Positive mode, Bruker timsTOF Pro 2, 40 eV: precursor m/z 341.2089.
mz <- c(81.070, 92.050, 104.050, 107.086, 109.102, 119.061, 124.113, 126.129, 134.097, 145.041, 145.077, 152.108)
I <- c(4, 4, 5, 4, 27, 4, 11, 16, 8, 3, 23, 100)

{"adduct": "[M+H]+", "formula": "C18H24N6O", "smiles": "CC(NC(=O)N1CCCC2CCCC21)c1nnnn1-c1ccccc1"}
